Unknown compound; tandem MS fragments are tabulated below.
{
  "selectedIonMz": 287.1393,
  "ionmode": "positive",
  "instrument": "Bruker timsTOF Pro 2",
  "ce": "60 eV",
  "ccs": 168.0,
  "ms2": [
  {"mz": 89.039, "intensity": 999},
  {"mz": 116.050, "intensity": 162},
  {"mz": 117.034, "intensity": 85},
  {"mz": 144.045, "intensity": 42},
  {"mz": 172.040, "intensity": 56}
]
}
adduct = [M+H]+
formula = C16H18N2O3
smiles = CC1COCC(C)N1C(=O)c1ccc(-c2cnco2)cc1
